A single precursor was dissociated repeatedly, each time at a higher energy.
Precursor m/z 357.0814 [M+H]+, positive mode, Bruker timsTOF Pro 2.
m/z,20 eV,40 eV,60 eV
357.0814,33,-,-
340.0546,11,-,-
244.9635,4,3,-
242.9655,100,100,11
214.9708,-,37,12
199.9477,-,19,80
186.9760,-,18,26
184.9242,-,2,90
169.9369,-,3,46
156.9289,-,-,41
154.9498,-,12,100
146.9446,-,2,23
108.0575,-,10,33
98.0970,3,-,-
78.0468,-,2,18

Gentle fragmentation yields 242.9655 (C9H8BrO3+) as the main ion, while stronger fragmentation makes 154.9498 (C6H4Br+) the main ion.
Assigned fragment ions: 340.0546 C15H19BrNO3+; 242.9655 C9H8BrO3+; 214.9708 C8H8BrO2+; 199.9477 C7H5BrO2+; 186.9760 C7H8BrO+; 169.9369 C6H3BrO+; 154.9498 C6H4Br+; 108.0575 C7H8O+. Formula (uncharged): C15H21BrN2O3. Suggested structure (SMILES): COc1cc(C(=O)N2CCC(N)CC2C)cc(OC)c1Br.
